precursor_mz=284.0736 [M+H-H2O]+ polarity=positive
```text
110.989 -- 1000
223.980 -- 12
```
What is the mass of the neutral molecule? 301.0773. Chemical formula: C16H15NO3S. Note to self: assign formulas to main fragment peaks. 110.989 C5H3OS+. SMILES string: c12cc(C)cc(C)c1C(O)(CC(=O)c1cccs1)C(=O)N2. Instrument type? Orbitrap ID-X. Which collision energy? NCE 15.
